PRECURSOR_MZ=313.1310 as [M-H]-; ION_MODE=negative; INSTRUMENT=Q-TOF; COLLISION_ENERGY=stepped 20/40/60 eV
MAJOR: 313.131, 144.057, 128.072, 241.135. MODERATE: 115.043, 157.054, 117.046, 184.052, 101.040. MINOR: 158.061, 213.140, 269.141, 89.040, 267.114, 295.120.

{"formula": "C16H18N4O3", "smiles": "N1(C(=O)Cn2cc(-c3ccccc3)nn2)CCCC1(C)C(=O)O", "name": "2-methyl-1-[2-(4-phenyl-1H-1,2,3-triazol-1-yl)acetyl]pyrrolidine-2-carboxylic acid"}
